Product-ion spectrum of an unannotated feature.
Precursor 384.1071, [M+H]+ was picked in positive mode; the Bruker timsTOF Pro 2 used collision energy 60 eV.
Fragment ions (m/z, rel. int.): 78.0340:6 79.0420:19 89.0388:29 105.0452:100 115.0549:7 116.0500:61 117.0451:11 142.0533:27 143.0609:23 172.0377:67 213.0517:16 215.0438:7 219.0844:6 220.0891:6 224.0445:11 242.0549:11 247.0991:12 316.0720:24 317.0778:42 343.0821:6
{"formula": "C19H12F3N5O", "groups": "benzene ring, pyridine, pyrazole, pyrimidine, trifluoromethyl", "smiles": "c1cc(-n2cccn2)ccc1Oc1cc(C(F)(F)F)nc(-c2ccncc2)n1"}
